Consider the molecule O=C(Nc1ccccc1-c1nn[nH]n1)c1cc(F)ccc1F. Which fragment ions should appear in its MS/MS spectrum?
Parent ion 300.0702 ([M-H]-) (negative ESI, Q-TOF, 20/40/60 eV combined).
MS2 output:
73.010;71
93.015;496
113.021;531
143.025;72
204.046;106
224.052;675
257.054;999
300.071;805
